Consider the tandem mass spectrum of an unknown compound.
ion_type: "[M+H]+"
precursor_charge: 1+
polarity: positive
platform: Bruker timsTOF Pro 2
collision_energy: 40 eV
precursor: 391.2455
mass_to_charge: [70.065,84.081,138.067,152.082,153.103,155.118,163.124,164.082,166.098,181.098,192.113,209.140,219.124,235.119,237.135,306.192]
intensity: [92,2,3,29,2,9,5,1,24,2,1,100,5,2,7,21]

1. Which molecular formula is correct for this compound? C19H30N6O3
2. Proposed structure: COc1ccnc(N2CCCN(C(=O)C3CCCN3C(=O)NC(C)C)CC2)n1
3. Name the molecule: (2S)-2-[4-(4-methoxypyrimidin-2-yl)-1,4-diazepane-1-carbonyl]-N-(propan-2-yl)pyrrolidine-1-carboxamide
